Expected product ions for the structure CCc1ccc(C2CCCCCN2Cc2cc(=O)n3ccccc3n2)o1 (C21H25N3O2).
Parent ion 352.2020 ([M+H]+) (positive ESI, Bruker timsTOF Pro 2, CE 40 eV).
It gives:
peak_mz <- c(79.055, 81.070, 95.061, 109.066, 131.061, 133.075, 135.081, 158.072, 159.056, 175.112, 177.128, 188.082)
RelativeIntensity <- c(0.02, 0.02, 0.03, 0.15, 0.25, 0.03, 0.03, 0.02, 1.00, 0.03, 0.04, 0.03)
label <- c("C6H7+", "C6H9+", NA, "C7H9O+", "C8H7N2+", "C8H9N2+", "C9H11O+", "C9H8N3+", "C9H7N2O+", "C12H15O+", "C12H17O+", "C10H10N3O+")
